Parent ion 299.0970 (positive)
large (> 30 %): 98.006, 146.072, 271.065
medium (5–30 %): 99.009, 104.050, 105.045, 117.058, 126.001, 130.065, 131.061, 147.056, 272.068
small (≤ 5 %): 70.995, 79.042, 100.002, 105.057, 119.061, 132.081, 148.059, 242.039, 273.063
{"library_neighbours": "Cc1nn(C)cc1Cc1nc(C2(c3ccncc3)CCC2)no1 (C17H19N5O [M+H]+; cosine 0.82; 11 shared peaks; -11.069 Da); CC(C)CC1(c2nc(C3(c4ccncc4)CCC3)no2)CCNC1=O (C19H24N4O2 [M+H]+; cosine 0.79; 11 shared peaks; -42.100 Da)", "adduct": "[M+H]+", "neutral_mass": "298.0888", "candidate_formulas": "C11H17ClF2N2O3 (+0.5 ppm), C15H14N4OS (+3.0 ppm), C14H19ClN2OS (-3.1 ppm); 47 CHNOPSFCl formulas within 10 ppm", "formula": "C15H14N4OS", "fragments": "271.065 C13H11N4OS+, 146.072 C8H8N3+, 130.065 C9H8N+, 117.058 C8H7N+, 105.045 C6H5N2+, 104.050 C7H6N+, 98.006 C4H4NS+", "smiles": "c1cc(C2(c3noc(Cc4cscn4)n3)CCC2)ccn1", "instrument": "Bruker timsTOF Pro 2", "collision_energy": "40 eV", "ccs": "174.4"}
